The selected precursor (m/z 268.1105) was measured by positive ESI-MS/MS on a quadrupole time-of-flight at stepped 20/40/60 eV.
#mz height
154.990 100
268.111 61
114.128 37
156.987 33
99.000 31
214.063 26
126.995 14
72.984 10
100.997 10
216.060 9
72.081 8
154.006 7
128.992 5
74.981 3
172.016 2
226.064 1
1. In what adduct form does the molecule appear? [M+H]+
2. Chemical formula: C14H18ClNO2
3. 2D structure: CCCN(CC1CC1)C(=O)c1ccc(Cl)cc1O
4. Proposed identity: 4-chloro-N-(cyclopropylmethyl)-2-hydroxy-N-propylbenzamide
